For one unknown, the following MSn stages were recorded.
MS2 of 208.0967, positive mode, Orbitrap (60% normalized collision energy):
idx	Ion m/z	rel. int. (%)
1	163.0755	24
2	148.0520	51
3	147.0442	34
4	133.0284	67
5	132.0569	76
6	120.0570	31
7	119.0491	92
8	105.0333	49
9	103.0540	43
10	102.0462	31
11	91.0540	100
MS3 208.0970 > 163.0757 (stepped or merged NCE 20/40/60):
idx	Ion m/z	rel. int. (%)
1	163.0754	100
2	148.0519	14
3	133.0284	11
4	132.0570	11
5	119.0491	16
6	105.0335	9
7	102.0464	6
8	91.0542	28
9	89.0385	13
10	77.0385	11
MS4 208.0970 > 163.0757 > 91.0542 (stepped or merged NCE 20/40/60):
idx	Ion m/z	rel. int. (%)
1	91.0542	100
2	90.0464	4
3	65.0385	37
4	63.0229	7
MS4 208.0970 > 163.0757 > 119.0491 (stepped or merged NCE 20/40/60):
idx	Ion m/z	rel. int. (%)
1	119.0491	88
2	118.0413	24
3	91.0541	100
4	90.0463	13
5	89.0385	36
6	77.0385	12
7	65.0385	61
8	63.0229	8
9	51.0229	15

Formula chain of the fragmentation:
C11H14NO3+ -(CH3NO)-> C10H11O2+ -(C3H4O2)-> C7H7+
C11H14NO3+ -(CH3NO)-> C10H11O2+ -(C2H4O)-> C8H7O+
1. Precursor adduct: [M+H]+
2. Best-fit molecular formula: C11H13NO3
3. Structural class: Cinnamic acids and derivatives / Cinnamic acid amides
4. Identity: 3,4-Dimethoxycinnamamide
5. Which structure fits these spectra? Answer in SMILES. COc1ccc(C=CC(N)=O)cc1OC
